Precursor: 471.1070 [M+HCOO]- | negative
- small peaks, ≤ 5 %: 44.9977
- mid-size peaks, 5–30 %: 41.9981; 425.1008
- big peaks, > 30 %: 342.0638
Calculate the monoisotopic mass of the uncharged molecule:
426.1095
Neutral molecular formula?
C21H19ClN4O4
Major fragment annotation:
425.1008 C21H18ClN4O4-; 342.0638 C17H13ClN3O3-; 41.9981 CNO-
Losses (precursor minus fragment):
CH2O2 (formic acid from the adduct) to 425.1008
What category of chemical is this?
Organoheterocyclic compounds > Quinolines and derivatives > Quinoline carboxamides
Assigned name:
Lenvatinib
Any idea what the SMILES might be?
COc1cc2nccc(Oc3ccc(NC(=O)NC4CC4)c(Cl)c3)c2cc1C(N)=O
Instrument:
Orbitrap ID-X, MSn scans merged into one pseudo-MS2
Energy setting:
stepped or merged NCE 15/20/40/60
